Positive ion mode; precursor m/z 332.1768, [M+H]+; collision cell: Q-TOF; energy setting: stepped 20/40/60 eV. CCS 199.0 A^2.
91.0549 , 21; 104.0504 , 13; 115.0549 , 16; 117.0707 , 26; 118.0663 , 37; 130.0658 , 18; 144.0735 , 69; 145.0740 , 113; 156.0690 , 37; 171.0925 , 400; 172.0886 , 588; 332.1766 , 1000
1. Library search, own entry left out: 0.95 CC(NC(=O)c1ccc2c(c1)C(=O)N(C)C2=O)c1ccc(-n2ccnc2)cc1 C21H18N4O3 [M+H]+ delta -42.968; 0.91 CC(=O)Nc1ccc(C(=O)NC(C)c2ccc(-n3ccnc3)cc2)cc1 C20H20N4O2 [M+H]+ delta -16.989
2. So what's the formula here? C21H21N3O
3. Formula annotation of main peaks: 172.0886 C10H10N3+; 171.0925 C11H11N2+; 156.0690 C10H8N2+
4. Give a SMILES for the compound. CC(NC(=O)c1ccc2c(c1)CCC2)c1ccc(-n2ccnc2)cc1
